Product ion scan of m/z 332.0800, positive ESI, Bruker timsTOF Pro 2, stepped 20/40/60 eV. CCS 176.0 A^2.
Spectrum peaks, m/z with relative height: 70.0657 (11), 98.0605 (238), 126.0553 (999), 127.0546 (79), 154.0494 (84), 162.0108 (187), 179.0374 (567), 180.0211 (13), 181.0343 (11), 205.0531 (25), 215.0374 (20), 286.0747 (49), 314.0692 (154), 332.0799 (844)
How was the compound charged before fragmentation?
[M+H]+
What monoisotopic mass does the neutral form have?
331.0724
What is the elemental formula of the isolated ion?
C16H15ClN3O3+
Fragment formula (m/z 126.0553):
C6H8NO2+
Mass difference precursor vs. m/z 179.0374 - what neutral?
C7H7NO3
Chemical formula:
C16H14ClN3O3
Which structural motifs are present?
amide, imide, benzene ring, pyridine, aryl chloride
Predicted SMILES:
CC(C(=O)Nc1cc(Cl)c2ccccc2n1)N1C(=O)CCC1=O
